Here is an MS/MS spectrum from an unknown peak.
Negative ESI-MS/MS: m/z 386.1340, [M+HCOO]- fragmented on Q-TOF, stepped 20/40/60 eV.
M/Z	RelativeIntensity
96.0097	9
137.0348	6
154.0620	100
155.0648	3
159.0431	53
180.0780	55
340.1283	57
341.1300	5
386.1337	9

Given [M+HCOO]-, one obtains M = 386.1340 - 44.9982 = 341.1358 Da.
Mass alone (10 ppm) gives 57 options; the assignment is C16H18F3N3O2, error +2.0 ppm, RDBE 8.
Fragment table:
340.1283 C16H17F3N3O2-, loss of formic acid from the adduct (CH2O2)
180.0780 C8H10N3O2-, loss of C9H9F3O2
159.0431 C8H6F3-, loss of C9H13N3O4
154.0620 C6H8N3O2-, loss of C11H11F3O2
137.0348 C6H5N2O2-, loss of C11H14F3NO2
Substructures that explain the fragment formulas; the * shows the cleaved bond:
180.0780 *C(C)NC(=O)NCc1cc(C)no1
159.0431 *Cc1ccc(C(F)(F)F)cc1
154.0620 *NC(=O)NCc1cc(C)no1
137.0348 *C(=O)NCc1cc(C)no1
Candidate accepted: Cc1cc(CNC(=O)NC(C)Cc2ccc(C(F)(F)F)cc2)on1, C16H18F3N3O2.
